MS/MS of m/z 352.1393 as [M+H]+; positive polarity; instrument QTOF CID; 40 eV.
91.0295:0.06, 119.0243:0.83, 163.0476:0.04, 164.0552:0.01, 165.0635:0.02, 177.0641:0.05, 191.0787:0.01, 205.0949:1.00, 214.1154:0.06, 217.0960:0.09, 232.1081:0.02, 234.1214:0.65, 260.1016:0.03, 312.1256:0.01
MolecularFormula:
C16H16F3N5O
Assign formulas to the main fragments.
234.1214 C10H15F3N3+, 217.0960 C10H12F3N2+, 214.1154 C10H14F2N3+, 205.0949 C9H12F3N2+, 177.0641 C7H8F3N2+, 163.0476 C6H6F3N2+, 119.0243 C6H3N2O+, 91.0295 C5H3N2+
Double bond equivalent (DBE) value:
10
Proposed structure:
Cn1cc(C(F)(F)F)nc1C1CCCN(C(=O)c2c[nH]c(C#N)c2)C1
